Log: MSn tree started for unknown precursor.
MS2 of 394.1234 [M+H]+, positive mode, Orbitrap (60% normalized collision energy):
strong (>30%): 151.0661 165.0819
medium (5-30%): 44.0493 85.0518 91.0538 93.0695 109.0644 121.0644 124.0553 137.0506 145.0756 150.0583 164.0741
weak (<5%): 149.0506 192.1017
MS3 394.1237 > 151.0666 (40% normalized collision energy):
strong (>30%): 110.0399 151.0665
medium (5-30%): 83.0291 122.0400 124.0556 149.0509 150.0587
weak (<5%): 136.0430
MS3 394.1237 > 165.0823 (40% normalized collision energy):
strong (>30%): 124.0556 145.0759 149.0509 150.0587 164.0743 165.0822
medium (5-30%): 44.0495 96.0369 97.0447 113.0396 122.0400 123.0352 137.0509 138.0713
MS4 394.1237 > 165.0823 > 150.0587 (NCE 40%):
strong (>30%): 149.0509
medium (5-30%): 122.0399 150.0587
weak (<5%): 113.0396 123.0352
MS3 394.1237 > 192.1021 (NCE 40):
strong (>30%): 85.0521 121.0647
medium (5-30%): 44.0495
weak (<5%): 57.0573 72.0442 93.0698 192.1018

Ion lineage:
C18H21FN3O4S+ -(C10H13NO4S)-> C8H8FN2+
C18H21FN3O4S+ -(C9H11NO4S)-> C9H10FN2+ -(CH3)-> C8H7FN2+
C18H21FN3O4S+ -(C7H7FN2O2S)-> C11H14NO2+
- Proposed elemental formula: C18H20FN3O4S
- What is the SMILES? Cc1cccc(OCC(=O)NCCN2c3cc(F)ccc3N(C)S2(=O)=O)c1
